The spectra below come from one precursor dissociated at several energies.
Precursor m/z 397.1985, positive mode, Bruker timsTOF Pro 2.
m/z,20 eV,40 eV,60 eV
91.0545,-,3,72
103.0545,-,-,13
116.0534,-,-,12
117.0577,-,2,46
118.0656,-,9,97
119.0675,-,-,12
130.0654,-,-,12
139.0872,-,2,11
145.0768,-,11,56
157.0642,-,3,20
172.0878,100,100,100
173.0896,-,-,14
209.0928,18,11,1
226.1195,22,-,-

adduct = [M+H]+
fragments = 226.1195 C10H16N3O3+, 209.0928 C10H13N2O3+, 172.0878 C10H10N3+, 157.0642 C11H9O+, 145.0768 C9H9N2+, 139.0872 C7H11N2O+, 130.0654 C9H8N+, 118.0656 C8H8N+
formula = C20H24N6O3
smiles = CC(NC(=O)CCN1C(=O)NC2(CCCC2)C1=O)c1ccc(-n2cncn2)cc1
